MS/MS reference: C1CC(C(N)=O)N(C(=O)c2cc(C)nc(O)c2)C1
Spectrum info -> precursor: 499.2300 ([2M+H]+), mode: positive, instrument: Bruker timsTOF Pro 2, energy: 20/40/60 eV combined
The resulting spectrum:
|mass/charge|rel. int.|label|
|:-:|:-:|:-:|
|108.0436|0.03|C6H6NO+|
|136.0394|1.00|C7H6NO2+|
|188.1070|0.02||
|205.0977|0.98|C11H13N2O2+|
|233.0921|0.17|C12H13N2O3+|
|250.1199|0.86|C12H16N3O3+|
